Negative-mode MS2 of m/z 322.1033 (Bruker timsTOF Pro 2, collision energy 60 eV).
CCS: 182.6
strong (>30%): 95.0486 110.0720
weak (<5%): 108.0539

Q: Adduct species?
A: [M-H]-
Q: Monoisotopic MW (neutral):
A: 323.1104
Q: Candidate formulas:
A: C15H18FN3O2S (+0.6 ppm), C16H22NO2PS (-1.0 ppm), C11H21ClF3NO4 (-1.7 ppm), C7H17ClF3N7O2 (+6.6 ppm), C12H22NO7P (-8.7 ppm); 54 CHNOPSFCl formulas within 10 ppm
Q: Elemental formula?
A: C15H18FN3O2S
Q: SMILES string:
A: COc1ccc(F)cc1CSCC(=O)Nc1cc(C)nn1C
Q: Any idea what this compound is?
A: N-(1,3-dimethyl-1H-pyrazol-5-yl)-2-{[(5-fluoro-2-methoxyphenyl)methyl]sulfanyl}acetamide
